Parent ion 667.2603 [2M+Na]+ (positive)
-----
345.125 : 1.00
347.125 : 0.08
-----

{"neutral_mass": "322.1351", "formula": "C16H22N2O3S", "rdbe": "7", "instrument": "Bruker timsTOF Pro 2", "collision_energy": "20 eV", "ccs": "254.5"}
